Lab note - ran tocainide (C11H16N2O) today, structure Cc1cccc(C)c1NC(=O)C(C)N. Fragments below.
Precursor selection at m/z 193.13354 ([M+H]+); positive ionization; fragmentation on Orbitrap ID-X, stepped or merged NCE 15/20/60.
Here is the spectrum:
above 30% of base peak | 44.04940
5-30% | 105.06980, 122.09638, 193.13392
below 5% | 107.07288
